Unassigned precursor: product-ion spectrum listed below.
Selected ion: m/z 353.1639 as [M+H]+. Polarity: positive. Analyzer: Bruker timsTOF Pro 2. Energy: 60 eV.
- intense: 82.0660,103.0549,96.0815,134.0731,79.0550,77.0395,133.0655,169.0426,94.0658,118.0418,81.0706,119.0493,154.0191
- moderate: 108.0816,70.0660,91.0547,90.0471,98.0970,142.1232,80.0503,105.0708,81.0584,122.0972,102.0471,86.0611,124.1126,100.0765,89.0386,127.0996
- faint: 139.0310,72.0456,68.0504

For [M+H]+ the neutral molecule weighs 353.1639 - 1.0073 = 352.1566.
Of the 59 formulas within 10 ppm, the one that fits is C18H25ClN2O3 (+3.6 ppm, RDBE 7).
Assigned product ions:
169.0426 C9H10ClO+, loss of C9H16N2O2
133.0655 C9H9O+, loss of C9H17ClN2O2
103.0549 C8H7+, loss of C10H19ClN2O3
96.0815 C6H10N+, loss of C12H16ClNO3
94.0658 C6H8N+, loss of C12H18ClNO3
82.0660 C5H8N+, loss of C13H18ClNO3
81.0706 C6H9+, loss of C12H17ClN2O3
79.0550 C6H7+, loss of C12H19ClN2O3
77.0395 C6H5+, loss of C12H21ClN2O3; phenyl
Substructure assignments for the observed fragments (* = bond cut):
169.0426 *CCc1ccc(OC)cc1Cl
133.0655 *CCc1ccc(OC)cc1*
81.0706 *CC(*)(C)C1CC1
79.0550 *CC(*)(C)C1CC1
Compound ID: N-[2-(2-chloro-4-methoxyphenyl)ethyl]-2-cyclopropyl-2-methylmorpholine-4-carboxamide; molecular formula C18H25ClN2O3; SMILES N(CCc1ccc(OC)cc1Cl)C(=O)N1CCOC(C)(C2CC2)C1
